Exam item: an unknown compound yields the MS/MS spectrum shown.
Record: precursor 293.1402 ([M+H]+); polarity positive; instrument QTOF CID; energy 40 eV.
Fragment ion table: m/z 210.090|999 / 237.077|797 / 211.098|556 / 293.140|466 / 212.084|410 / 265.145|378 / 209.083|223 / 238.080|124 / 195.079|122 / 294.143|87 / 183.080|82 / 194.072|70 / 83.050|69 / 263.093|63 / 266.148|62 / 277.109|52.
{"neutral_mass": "292.1324", "precursor_ion": "C17H17N4O+", "fragments": "265.145 C16H17N4+, 237.077 C13H9N4O+, 212.084 C12H10N3O+, 211.098 C12H11N4+, 209.083 C12H9N4+", "neutral_losses": "CO (carbon monoxide) to 265.145", "formula": "C17H16N4O", "rdbe": "12", "groups": "amide, benzene ring, pyridine, imidazole", "name": "1-methyl-N-[2-(pyridin-2-yl)-1H-1,3-benzodiazol-5-yl]cyclopropane-1-carboxamide", "smiles": "CC1(C(=O)Nc2ccc3[nH]c(-c4ccccn4)nc3c2)CC1"}
